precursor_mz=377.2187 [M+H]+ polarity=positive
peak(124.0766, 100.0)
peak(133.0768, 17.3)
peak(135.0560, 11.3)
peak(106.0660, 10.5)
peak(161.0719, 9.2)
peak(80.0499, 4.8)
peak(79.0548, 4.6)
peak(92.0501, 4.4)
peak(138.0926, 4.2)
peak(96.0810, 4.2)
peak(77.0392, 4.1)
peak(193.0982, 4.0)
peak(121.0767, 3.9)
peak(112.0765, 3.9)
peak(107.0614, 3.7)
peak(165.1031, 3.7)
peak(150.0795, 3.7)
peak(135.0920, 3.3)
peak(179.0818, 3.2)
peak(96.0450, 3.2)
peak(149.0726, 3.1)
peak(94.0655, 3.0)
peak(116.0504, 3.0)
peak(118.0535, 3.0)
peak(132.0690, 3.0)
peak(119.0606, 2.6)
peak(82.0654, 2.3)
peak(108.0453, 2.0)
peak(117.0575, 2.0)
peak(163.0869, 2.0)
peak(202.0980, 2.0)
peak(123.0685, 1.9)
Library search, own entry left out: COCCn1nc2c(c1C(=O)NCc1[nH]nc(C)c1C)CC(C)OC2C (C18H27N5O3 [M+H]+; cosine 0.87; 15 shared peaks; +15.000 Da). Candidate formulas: C19H28N4O4 (+1.0 ppm), C22H27F3N2 (-3.2 ppm), C11H29FN6O7 (+8.6 ppm), C15H32N6OS2 (+9.4 ppm), C24H28N2O2 (-9.7 ppm); 43 CHNOPSFCl formulas within 10 ppm. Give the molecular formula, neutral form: C19H28N4O4. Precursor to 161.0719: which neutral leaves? C10H20N2O3. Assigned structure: CCc1nc(C)c(CNC(=O)c2c3c(nn2CCOC)C(C)OC(C)C3)o1. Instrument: Bruker timsTOF Pro 2. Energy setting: 60 eV. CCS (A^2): 198.8.
